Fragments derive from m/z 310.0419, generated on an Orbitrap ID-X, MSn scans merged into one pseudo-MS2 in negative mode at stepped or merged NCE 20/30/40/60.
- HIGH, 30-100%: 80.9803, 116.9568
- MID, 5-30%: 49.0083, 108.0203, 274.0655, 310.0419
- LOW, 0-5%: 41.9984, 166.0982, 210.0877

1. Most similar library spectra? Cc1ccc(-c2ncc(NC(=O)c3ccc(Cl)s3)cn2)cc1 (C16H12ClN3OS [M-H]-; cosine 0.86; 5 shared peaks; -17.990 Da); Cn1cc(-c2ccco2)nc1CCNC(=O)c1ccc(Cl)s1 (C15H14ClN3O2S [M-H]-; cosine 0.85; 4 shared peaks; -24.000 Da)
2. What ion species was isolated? [M-H]-
3. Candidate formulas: C10H18Cl2F3NS (+0.9 ppm), C13H14ClN3O2S (-1.1 ppm), C8H17ClF2NO5P (-2.9 ppm), C8H14ClF4N3OS (+3.1 ppm), C14H6F5N3 (+3.2 ppm); 38 CHNOPSFCl formulas within 5 ppm
4. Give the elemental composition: C13H14ClN3O2S
5. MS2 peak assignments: 116.9568 C4H2ClS-; 108.0203 C4H2N3O-; 80.9803 C4HS-
6. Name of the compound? 5-chloro-N-{1-[(oxolan-2-yl)methyl]-1H-pyrazol-4-yl}thiophene-2-carboxamide
7. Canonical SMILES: O=C(Nc1cnn(CC2CCCO2)c1)c1ccc(Cl)s1
